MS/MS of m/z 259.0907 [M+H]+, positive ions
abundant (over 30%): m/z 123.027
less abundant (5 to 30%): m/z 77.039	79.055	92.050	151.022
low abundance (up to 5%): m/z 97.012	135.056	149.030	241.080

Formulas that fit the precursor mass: C14H14N2OS (+2.9 ppm), C6H10F4N6O (-7.0 ppm), C7H11FN8S (+8.8 ppm); 27 CHNOPSFCl formulas within 10 ppm
Empirical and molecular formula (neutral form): C14H14N2OS
What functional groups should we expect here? amide; pyridine; thiophene
Assigned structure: Cc1ccnc(NC(=O)c2sccc2C2CC2)c1
Instrument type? Bruker timsTOF Pro 2
Which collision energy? 40 eV
